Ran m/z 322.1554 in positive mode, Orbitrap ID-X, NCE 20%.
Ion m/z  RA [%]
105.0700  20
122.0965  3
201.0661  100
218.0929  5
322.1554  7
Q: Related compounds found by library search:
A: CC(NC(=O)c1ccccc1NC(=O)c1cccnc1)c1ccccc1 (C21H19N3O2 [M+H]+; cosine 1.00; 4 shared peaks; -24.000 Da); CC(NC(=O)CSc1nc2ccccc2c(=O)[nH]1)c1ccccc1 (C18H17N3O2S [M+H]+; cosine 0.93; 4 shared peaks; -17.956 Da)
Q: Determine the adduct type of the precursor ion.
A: [M+H]+
Q: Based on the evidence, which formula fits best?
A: C19H19N3O2
Q: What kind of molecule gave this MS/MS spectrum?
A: Organoheterocyclic compounds > Diazanaphthalenes > Benzodiazines
Q: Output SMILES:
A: CC(NC(=O)CCc1nc2ccccc2c(=O)[nH]1)c1ccccc1
